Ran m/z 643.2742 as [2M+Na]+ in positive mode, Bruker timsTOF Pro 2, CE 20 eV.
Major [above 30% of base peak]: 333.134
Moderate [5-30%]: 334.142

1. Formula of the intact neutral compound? C17H18N4O2
2. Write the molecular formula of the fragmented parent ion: C34H36N8NaO4+
3. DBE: 11
